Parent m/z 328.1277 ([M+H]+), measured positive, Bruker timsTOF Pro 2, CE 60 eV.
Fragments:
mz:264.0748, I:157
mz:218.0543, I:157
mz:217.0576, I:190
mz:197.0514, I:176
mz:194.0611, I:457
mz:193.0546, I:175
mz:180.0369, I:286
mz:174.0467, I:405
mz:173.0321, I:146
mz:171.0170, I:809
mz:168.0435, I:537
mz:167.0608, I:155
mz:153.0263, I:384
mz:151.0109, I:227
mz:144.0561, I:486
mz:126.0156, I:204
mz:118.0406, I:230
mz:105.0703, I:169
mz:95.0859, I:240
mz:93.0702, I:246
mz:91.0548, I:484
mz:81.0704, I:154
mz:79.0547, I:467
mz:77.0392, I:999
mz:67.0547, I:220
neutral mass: 327.1195
precursor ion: C15H17F3N3O2+
fragments: 180.0369 C8H4F2N3+, 174.0467 C9H5FN3+, 171.0170 C7H2F3N2+, 153.0263 C7H3F2N2+, 144.0561 C8H6N3+, 93.0702 C7H9+, 91.0548 C7H7+, 79.0547 C6H7+
formula: C15H16F3N3O2
smiles: c1(NC2CCOC3(CCOC3)C2)nc(C(F)(F)F)ccc1C#N
